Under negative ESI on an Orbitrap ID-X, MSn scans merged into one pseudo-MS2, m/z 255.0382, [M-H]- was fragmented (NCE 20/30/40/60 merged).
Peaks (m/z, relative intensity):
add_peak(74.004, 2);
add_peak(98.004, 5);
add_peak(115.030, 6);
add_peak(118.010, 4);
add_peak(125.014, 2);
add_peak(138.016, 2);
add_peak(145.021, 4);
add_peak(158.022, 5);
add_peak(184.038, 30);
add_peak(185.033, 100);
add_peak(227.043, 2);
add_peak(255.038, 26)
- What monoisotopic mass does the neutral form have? 256.0460
- What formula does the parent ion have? C11H6F3N2O2-
- Which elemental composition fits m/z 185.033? C8H4F3N2-
- Formula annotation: C11H7F3N2O2
- Compound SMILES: CC(=O)C(=O)Nc1ccc(C#N)c(C(F)(F)F)c1
- What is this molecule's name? N-[4-CYANO-3-(TRIFLUOROMETHYL)PHENYL]-2-OXOPROPANAMIDE
